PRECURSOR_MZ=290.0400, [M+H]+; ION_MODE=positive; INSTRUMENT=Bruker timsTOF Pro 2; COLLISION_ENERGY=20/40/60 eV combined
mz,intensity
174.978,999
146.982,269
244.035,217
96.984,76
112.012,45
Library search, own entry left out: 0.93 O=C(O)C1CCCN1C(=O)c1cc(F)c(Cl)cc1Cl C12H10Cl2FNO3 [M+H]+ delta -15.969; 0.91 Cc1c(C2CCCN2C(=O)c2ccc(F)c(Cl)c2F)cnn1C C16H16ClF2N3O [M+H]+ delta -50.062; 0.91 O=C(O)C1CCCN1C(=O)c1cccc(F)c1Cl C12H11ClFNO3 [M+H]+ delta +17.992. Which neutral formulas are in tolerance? C11H2F3N7 (+1.2 ppm), C12H10ClF2NO3 (+3.4 ppm), C6H13Cl2N5O4 (-6.0 ppm), C7H11Cl2F2N5O (+6.4 ppm), C14H9FNO3P (+8.0 ppm); 46 CHNOPSFCl formulas within 10 ppm. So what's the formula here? C12H10ClF2NO3. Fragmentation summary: 244.035 C11H9ClF2NO+; 146.982 C6H2ClF2+; 112.012 C6H2F2+. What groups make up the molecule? carboxylic acid; amide; benzene ring; pyrrolidine; aryl fluoride; aryl chloride. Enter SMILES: O=C(c1cc(F)c(F)cc1Cl)N1CCCC1C(=O)O.
